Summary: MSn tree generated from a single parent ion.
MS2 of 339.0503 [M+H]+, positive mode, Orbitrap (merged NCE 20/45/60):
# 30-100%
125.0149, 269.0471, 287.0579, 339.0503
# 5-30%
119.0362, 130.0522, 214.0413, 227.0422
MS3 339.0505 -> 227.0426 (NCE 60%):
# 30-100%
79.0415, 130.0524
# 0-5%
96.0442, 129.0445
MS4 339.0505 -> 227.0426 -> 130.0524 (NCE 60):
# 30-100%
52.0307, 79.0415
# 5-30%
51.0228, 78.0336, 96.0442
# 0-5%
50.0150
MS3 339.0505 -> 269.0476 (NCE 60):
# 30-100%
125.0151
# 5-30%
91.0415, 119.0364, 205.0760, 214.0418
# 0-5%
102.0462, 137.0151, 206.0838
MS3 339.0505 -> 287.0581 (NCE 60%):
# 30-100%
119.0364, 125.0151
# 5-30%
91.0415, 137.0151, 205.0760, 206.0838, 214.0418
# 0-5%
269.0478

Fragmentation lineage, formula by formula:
C16H11ClF3N2O+ -(C6H5Cl)-> C10H6F3N2O+ -(C2F3O)-> C8H6N2+
C16H11ClF3N2O+ -(CHF3)-> C15H10ClN2O+
- what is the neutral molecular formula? C16H10ClF3N2O
- Propose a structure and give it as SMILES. O=C(c1nc(Cc2ccc(Cl)cc2)n2ccccc12)C(F)(F)F
